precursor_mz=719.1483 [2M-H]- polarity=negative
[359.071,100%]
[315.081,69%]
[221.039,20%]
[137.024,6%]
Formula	C17H16N2O5S
Smiles	Cc1oc(CN(C)C(=O)c2ccc3c(c2)NC(=O)CS3)cc1C(=O)O
Instrument	Bruker timsTOF Pro 2
Collision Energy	40 eV
Ccs	266.8
